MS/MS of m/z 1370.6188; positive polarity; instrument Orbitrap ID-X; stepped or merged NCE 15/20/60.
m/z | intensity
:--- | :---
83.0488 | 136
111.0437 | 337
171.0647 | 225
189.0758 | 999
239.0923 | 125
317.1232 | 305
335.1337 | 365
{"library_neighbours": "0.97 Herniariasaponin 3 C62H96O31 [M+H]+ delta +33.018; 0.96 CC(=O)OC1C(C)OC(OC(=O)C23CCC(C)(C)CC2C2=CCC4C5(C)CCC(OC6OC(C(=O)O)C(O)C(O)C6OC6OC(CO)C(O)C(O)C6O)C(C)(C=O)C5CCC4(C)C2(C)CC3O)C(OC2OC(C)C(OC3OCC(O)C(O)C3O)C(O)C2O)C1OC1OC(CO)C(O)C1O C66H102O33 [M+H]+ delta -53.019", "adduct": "[M+NH4]+", "formula": "C62H96O32", "fragments": "335.1337 C14H23O9+, 317.1232 C14H21O8+, 189.0758 C8H13O5+", "class": "Terpene glycosides", "smiles": "OC(=O)C1(C)C(OC2OC(C(=O)O)C(O)C(O)C2O)C(O)CC2(C)C1CCC1(C)C2CC=C2C3CC(C)(C)CC(O)C3(C(=O)OC3OC(C)C(OC(C)=O)C(OC4OC(CO)C(O)C(O)C4O)C3OC3OC(C)C(O)C(OC4OC(CO)C(O)C(O)C4O)C3O)CCC21C"}
